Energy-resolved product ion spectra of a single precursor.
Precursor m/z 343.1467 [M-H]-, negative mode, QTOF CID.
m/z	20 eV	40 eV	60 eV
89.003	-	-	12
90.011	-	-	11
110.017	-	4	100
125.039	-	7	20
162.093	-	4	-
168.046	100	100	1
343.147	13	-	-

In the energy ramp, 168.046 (C8H7FNO2-) starts as the base peak and 110.017 (C6H3FO-) ends as it.
Fragments: 168.046 C8H7FNO2-; 110.017 C6H3FO-; 90.011 C6H2O-; 89.003 C6HO-
Formula: C19H21FN2O3
Smiles: COc1cc(C(=O)NCc2ccc(NC(=O)C(C)C)cc2)ccc1F
